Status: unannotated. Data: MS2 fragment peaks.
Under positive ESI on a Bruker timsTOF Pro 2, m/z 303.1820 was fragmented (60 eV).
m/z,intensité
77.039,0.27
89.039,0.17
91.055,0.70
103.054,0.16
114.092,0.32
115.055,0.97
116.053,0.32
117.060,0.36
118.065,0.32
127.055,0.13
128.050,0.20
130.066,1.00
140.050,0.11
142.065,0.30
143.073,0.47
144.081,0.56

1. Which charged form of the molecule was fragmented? [M+H]+
2. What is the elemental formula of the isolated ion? C16H23N4O2+
3. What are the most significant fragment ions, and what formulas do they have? 114.092 C6H12NO+; 91.055 C7H7+; 77.039 C6H5+
4. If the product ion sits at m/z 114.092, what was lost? C10H11N3O
5. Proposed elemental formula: C16H22N4O2
6. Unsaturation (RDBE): 8
7. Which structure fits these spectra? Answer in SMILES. COCc1ccccc1-n1cc(CN2CCC(O)CC2)nn1
